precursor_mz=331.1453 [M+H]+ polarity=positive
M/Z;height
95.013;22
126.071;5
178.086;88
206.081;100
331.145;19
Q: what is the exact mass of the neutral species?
330.1380
Elemental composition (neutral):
C18H19FN2O3
Molecular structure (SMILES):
CN(C(=O)C1CCN(C(=O)c2ccoc2)CC1)c1ccccc1F
Instrument:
Orbitrap ID-X
Which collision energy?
20% (normalized)
